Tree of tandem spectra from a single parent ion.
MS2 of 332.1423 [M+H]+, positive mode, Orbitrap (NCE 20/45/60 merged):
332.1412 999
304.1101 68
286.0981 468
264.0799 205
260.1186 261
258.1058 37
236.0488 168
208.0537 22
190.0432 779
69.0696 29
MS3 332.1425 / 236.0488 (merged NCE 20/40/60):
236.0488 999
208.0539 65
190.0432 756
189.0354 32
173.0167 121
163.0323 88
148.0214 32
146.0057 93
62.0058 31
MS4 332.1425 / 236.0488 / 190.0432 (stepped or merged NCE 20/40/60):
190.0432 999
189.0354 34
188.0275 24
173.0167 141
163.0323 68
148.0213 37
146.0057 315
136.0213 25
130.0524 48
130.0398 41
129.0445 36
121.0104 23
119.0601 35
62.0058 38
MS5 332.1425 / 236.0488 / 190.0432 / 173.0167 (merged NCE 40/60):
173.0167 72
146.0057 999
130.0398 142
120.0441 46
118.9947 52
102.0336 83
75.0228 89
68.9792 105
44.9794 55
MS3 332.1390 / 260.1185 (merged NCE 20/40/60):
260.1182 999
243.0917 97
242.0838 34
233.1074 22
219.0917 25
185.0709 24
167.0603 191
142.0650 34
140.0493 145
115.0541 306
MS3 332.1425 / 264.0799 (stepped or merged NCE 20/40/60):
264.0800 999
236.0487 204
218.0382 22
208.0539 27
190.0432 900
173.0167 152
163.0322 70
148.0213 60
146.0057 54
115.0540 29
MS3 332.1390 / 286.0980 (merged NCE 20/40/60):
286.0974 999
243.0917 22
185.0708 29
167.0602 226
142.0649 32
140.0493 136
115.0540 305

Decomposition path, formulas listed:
C17H22N3O2S+, minus C7H12 gives C10H10N3O2S+, minus CH2O2 gives C9H8N3S+, minus H3N gives C9H5N2S+
C17H22N3O2S+, minus C5H8 gives C12H14N3O2S+
- Chemical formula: C17H21N3O2S
- Annotation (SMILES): CCOC(=O)C1CCc2sc3ncnc(NC4CCCC4)c3c21
- Library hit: ethyl 4-(cyclopentylamino)-6,7-dihydro-5H-cyclopenta[4,5]thieno[2,3-d]pyrimidine-5-carboxylate
